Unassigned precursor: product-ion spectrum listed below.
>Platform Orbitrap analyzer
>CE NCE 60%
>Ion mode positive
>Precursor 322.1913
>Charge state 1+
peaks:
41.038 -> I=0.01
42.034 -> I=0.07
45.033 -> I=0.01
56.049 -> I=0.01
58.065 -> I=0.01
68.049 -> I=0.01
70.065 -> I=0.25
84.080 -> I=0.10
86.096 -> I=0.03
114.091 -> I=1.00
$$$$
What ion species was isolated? [M+H]+. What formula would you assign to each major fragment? 114.091 C6H12NO+; 86.096 C5H12N+; 84.080 C5H10N+; 70.065 C4H8N+; 42.034 C2H4N+. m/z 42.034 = C2H4N+. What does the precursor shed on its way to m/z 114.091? C14H12N2. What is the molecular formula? C20H23N3O. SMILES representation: c1cccc(Cc2nc3ccccc3n2CCN2CCOCC2)c1.
